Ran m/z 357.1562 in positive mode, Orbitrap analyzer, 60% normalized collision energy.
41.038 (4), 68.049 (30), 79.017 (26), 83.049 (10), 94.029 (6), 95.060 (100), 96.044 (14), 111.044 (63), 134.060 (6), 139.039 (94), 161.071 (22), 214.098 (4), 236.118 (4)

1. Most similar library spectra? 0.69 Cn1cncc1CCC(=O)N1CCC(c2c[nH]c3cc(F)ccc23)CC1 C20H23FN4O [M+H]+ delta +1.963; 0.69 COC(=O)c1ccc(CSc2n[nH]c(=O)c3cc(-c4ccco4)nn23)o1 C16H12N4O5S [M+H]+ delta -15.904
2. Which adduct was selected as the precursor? [M+NH4]+
3. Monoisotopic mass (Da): 339.1219
4. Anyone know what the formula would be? C18H17N3O4
5. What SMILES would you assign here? COC(=O)c1ccc(Cn2nc(C3CC3)n(-c3ccccc3)c2=O)o1
